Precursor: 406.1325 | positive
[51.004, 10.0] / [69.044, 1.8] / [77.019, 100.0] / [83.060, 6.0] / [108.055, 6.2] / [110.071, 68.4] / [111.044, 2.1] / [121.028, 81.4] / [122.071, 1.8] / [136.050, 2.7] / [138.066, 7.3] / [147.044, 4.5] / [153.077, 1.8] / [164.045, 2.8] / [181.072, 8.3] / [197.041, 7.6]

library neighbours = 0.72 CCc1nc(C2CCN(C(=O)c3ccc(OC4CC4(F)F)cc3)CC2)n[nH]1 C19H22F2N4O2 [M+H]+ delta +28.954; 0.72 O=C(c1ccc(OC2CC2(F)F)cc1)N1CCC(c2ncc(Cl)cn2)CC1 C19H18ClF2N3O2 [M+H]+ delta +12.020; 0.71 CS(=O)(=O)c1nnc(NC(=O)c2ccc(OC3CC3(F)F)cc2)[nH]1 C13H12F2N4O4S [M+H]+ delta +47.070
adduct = [M+H]+
neutral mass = 405.1249
candidate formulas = C18H17F2N5O4 (+0.9 ppm), C13H21ClFN9OS (-2.5 ppm), C11H24ClN5O9 (-2.5 ppm); 78 CHNOPSFCl formulas within 5 ppm
formula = C18H17F2N5O4
rdbe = 12
smiles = n1ccn(C)c1C1(CNC(=O)c2ccc(OC3CC3(F)F)cc2)NC(=O)NC1=O
instrument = Orbitrap ID-X
collision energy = NCE 60%
